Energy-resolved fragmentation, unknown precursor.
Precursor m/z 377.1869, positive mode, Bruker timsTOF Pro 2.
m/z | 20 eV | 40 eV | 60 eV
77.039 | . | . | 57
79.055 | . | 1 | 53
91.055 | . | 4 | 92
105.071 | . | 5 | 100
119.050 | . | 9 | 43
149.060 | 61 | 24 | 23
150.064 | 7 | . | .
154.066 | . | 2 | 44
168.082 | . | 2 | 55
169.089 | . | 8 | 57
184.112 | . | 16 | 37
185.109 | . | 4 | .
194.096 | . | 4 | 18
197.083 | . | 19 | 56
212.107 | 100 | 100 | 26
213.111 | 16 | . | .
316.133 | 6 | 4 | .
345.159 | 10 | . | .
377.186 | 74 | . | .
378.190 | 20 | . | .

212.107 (C14H14NO+) rules the low-energy spectrum, and 105.071 (C8H9+) rules the high-energy one.
What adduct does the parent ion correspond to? [M+H]+. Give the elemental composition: C23H24N2O3. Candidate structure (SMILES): COCc1ccccc1C(=O)NCc1ccc(Oc2cc(C)ccc2C)nc1. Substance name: N-{[6-(2,5-dimethylphenoxy)pyridin-3-yl]methyl}-2-(methoxymethyl)benzamide.
